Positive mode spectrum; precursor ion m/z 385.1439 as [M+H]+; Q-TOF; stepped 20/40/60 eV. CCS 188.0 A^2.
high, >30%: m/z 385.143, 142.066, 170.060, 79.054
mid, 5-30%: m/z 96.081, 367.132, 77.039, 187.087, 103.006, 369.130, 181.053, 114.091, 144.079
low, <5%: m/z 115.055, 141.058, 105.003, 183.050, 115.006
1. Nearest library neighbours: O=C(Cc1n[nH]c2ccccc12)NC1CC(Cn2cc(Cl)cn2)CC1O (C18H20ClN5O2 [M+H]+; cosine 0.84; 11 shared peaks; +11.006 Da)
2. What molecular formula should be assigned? C20H21ClN4O2
3. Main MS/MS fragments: 170.060 C11H8NO+, 142.066 C10H8N+, 79.054 C6H7+
4. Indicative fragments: 77.039 = phenyl
5. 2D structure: O=C(Cc1ccc2cccnc2c1)NC1CC(Cn2cc(Cl)cn2)CC1O
